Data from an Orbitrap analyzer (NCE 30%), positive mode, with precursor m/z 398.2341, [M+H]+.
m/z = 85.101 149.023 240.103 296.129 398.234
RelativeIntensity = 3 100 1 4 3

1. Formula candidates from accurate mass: C25H27N5 (+0.4 ppm), C19H34F3NO2S (+1.5 ppm), C17H31N7O2S (+2.1 ppm), C24H31NO4 (+3.8 ppm); 24 CHNOPSFCl formulas within 5 ppm
2. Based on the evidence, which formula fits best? C24H31NO4
3. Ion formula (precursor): C24H32NO4+
4. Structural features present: ester, ketone, phenol, aniline nitrogen, benzene ring
5. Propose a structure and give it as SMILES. CCCCCCOC(=O)c1ccccc1C(=O)c1ccc(N(CC)CC)cc1O
6. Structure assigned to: Diethylamino hydroxybenzoyl hexyl benzoate
